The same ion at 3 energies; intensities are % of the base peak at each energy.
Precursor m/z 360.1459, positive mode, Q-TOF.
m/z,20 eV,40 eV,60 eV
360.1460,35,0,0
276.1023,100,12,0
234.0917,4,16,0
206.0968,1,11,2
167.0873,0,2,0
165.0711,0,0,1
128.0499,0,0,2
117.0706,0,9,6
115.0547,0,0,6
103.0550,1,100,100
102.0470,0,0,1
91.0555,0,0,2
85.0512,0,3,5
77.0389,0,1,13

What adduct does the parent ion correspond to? [M+H]+
What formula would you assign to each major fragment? 276.1023 C18H14NO2+, 234.0917 C16H12NO+, 206.0968 C15H12N+, 77.0389 C6H5+
Give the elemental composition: C20H17N5O2
Structure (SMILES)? O=C(CCc1nc(-c2ccccc2)c(-c2ccccc2)o1)Nc1nnc[nH]1
